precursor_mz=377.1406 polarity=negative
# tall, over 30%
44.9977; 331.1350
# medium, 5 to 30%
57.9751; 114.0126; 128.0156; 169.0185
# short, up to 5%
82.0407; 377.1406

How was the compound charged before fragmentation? [M+HCOO]-
Which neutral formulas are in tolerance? C19H21FO4 (0.0 ppm), C15H20N6OS (+1.4 ppm), C16H22F2O5 (-3.4 ppm), C22H20O3 (+3.5 ppm), C13H25N4O2PS (-3.6 ppm); 26 CHNOPSFCl formulas within 5 ppm
Elemental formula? C15H20N6OS
Structural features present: amide, aniline nitrogen, thioether, benzene ring, piperazine
SMILES: Cc1nnc(SCC(=O)N2CCN(c3ccccc3)CC2)n1N
Instrument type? Orbitrap ID-X
Collision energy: stepped or merged NCE 15/20/60
